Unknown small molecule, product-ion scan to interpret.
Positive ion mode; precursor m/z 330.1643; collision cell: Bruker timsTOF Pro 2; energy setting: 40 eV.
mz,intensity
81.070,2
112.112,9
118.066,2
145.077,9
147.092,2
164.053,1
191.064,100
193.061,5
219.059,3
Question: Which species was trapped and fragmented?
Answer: [M+H]+
Question: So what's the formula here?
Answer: C18H23N3OS
Question: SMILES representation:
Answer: CCN(C(=O)CSc1nc(C)c(C)c(C)c1C#N)C1=CCCC1
